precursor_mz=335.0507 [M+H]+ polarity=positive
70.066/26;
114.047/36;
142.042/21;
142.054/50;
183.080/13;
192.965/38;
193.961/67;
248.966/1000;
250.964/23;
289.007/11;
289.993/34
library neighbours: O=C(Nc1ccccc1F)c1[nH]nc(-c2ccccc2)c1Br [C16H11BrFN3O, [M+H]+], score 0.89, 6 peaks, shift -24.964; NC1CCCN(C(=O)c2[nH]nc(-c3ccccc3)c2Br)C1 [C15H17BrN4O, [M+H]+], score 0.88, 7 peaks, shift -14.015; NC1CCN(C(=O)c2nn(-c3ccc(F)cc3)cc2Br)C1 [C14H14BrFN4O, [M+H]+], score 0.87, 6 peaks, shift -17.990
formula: C14H15BrN4O
fragments: 289.993 C12H9BrN3O+; 248.966 C10H6BrN2O+; 142.054 C9H6N2+
smiles: NC1CCN(C(=O)c2[nH]nc(-c3ccccc3)c2Br)C1
name: (3S)-1-(4-bromo-3-phenyl-1H-pyrazole-5-carbonyl)pyrrolidin-3-amine
instrument: Bruker timsTOF Pro 2
collision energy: 40 eV
ccs: 167.3
